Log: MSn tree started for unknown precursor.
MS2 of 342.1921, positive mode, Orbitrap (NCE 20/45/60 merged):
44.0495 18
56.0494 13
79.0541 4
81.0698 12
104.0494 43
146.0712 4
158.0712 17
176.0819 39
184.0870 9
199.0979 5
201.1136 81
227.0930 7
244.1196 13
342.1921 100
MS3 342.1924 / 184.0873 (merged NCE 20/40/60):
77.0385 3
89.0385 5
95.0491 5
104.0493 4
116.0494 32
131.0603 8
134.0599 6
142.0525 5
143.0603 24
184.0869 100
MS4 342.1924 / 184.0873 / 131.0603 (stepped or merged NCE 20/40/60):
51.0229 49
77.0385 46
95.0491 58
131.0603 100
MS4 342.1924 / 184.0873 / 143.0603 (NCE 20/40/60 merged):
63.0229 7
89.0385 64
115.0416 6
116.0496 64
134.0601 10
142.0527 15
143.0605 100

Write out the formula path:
C18H24N5O2+, minus C7H14N2O2 gives C11H10N3+, minus C3H3N gives C8H7N2+
C18H24N5O2+, minus C7H14N2O2 gives C11H10N3+, minus C2H3N gives C9H7N2+
PRECURSOR_TYPE: [M+H]+
Chemical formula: C18H23N5O2
Tentative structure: C1c2nnc(-c3ccccc3)n2CCN1C(=O)NC1CCC(O)CC1
